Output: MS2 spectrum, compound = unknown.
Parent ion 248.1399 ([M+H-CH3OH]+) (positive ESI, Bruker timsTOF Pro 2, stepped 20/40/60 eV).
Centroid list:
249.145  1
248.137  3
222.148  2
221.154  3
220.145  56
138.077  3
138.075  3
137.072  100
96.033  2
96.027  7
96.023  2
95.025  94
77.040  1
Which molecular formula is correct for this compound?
C14H21N3O3
In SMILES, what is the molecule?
COC(=O)C1CCCCN1C(=O)c1ccn(C(C)C)n1
Name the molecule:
methyl 1-[1-(propan-2-yl)-1H-pyrazole-3-carbonyl]piperidine-2-carboxylate
